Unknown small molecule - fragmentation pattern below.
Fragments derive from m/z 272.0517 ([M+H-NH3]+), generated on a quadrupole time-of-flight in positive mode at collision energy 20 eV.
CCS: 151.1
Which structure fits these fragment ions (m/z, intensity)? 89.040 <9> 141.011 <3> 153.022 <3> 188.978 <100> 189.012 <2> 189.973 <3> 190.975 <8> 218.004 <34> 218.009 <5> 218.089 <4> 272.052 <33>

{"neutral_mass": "288.0699", "fragments": "218.004 C8H9ClNO2S+; 188.978 C7H6ClO2S+; 89.040 C7H5+", "formula": "C12H17ClN2O2S", "rdbe": "5", "smiles": "Cc1ccc(S(=O)(=O)N2CCC(N)CC2)c(Cl)c1"}
